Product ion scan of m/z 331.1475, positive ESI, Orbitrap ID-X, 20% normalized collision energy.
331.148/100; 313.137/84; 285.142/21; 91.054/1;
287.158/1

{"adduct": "[M+H]+", "neutral_mass": "330.1402", "formula": "C18H22N2O2S", "precursor_ion": "C18H23N2O2S+", "fragments": "313.137 C18H21N2OS+, 285.142 C17H21N2S+", "neutral_losses": "H2O (water) to 313.137, CH2O2 (formic acid (or H2O + CO)) to 285.142", "rdbe": "9", "class": "Benzene and substituted derivatives / Aniline and substituted anilines", "groups": "lactone, aniline nitrogen, benzene ring, thiazole", "smiles": "CCCC1CC(C)(c2csc(Nc3ccc(C)cc3)n2)OC1=O"}
